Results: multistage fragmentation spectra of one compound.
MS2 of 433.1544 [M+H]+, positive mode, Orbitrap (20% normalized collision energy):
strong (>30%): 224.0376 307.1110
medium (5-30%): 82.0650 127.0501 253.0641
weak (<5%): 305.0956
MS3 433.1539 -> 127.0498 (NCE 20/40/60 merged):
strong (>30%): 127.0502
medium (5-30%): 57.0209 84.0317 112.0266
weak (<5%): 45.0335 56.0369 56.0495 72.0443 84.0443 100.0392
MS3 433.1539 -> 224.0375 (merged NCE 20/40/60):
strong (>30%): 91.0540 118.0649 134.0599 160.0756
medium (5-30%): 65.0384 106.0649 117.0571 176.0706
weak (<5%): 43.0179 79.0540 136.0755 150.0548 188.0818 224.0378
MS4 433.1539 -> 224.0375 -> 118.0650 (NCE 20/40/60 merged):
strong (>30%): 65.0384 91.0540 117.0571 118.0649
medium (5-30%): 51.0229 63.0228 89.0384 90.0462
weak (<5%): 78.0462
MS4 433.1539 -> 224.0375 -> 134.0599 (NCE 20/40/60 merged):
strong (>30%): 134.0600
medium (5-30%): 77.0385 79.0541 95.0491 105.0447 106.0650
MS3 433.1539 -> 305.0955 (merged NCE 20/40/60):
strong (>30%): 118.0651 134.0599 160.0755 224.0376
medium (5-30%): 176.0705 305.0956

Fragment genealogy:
C20H25N4O5S+ -(C15H18N2O3S)-> C5H7N2O2+
C20H25N4O5S+ -(C10H15N3O2)-> C10H10NO3S+ -(C2H2O3S)-> C8H8N+
C20H25N4O5S+ -(C10H15N3O2)-> C10H10NO3S+ -(C2H2O2S)-> C8H8NO+
C20H25N4O5S+ -(C5H8N2O2)-> C15H17N2O3S+
Molecular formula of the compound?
C20H24N4O5S
Best-matching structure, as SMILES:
COc1cnc(OC2CCN(S(=O)(=O)c3ccc4c(c3)CCN4C(C)=O)CC2)nc1
